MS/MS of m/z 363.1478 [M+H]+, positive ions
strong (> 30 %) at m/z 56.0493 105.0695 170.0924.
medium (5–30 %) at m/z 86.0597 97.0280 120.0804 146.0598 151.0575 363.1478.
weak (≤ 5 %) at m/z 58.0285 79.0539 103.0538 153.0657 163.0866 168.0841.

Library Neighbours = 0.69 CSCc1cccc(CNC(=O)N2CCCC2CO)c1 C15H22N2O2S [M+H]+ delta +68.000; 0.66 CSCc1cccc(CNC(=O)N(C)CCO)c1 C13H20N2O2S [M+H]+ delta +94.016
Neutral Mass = 362.1413
Formula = C17H22N4O3S
Groups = urea, thioether, benzene ring
Smiles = CSCc1cccc(CNC(=O)NC2CCOC2c2nc(C)no2)c1
Instrument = Orbitrap ID-X
Collision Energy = stepped or merged NCE 15/20/60
